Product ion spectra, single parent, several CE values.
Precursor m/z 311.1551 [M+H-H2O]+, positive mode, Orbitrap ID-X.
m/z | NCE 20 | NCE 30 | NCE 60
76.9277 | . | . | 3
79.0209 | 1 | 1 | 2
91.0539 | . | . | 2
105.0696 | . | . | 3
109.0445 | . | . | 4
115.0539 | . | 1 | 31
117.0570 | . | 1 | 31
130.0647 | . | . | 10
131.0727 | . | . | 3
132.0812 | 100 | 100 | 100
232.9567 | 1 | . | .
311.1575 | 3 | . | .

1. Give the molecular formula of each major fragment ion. 132.0812 C9H10N+; 117.0570 C8H7N+; 115.0539 C9H7+
2. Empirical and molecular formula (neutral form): C19H21FN2O2
3. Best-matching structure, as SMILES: CC(Cc1ccccc1F)NC(=O)NC1Cc2ccccc2C1O
